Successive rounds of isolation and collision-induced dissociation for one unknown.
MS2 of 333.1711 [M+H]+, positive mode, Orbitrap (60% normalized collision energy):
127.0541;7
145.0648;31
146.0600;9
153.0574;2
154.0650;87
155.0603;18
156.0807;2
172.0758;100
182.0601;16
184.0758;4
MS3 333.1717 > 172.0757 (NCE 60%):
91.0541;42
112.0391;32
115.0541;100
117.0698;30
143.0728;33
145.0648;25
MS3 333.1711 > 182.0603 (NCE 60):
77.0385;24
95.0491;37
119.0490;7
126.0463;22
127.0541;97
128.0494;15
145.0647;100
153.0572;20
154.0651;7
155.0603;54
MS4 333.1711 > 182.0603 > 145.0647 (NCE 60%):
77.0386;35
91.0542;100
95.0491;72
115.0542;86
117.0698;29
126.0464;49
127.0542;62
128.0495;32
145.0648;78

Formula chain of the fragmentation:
C20H21N4O+ -(C8H13N3)-> C12H8NO+
Question: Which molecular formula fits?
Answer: C20H20N4O
Question: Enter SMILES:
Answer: Cc1cnn(C2CCN(C(=O)c3cncc(-c4ccccc4)c3)C2)c1
